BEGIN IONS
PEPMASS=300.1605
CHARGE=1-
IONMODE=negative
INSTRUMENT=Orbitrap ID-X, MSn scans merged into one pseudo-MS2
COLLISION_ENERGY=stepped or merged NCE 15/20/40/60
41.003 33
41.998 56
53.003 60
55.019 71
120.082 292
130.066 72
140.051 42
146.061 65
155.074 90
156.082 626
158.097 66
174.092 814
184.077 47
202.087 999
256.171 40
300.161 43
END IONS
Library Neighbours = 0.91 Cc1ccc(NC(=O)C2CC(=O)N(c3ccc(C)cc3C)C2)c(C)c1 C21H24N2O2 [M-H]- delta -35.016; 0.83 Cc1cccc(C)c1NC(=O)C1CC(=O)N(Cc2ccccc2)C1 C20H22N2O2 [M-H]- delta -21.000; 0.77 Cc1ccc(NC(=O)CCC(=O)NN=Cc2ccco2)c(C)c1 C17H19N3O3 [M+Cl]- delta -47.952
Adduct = [M-H]-
Candidate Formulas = C18H23NO3 (-0.1 ppm), C16H25F2NS (+0.7 ppm), C10H25ClFN5O2 (-1.0 ppm), C12H24N5O2P (+3.4 ppm); 11 CHNOPSFCl formulas within 5 ppm
Formula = C18H23NO3
Fragments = 202.087 C12H12NO2-, 174.092 C11H12NO-, 158.097 C11H12N-, 156.082 C11H10N-, 155.074 C11H9N-, 130.066 C9H8N-, 120.082 C8H10N-, 55.019 C3H3O-
Rdbe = 8
Smiles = O1C(=O)CC(C(=O)Nc2cc(C)ccc2C)C12CCCCC2
